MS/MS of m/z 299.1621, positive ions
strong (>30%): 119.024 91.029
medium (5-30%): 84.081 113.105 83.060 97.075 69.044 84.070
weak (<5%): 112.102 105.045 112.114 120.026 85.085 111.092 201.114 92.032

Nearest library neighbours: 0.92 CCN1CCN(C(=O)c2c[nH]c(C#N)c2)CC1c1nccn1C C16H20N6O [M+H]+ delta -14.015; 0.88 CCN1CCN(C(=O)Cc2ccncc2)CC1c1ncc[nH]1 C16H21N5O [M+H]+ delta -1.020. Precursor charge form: [M+H]+. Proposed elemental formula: C15H18N6O. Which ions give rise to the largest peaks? 119.024 C6H3N2O+; 112.102 C6H12N2+; 97.075 C5H9N2+; 91.029 C5H3N2+; 84.081 C5H10N+; 84.070 C4H8N2+; 83.060 C4H7N2+; 69.044 C3H5N2+. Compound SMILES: CCN1CCN(C(=O)c2c[nH]c(C#N)c2)CC1c1ncc[nH]1. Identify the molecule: 4-[4-ethyl-3-(1H-imidazol-2-yl)piperazine-1-carbonyl]-1H-pyrrole-2-carbonitrile. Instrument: Bruker timsTOF Pro 2. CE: 60 eV. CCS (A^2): 172.5.
